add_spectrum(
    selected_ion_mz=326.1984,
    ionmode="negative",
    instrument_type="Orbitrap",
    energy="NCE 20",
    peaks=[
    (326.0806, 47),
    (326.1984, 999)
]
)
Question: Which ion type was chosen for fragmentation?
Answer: [M-H]-
Question: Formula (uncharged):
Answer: C18H25N5O
Question: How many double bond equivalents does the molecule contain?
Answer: 9
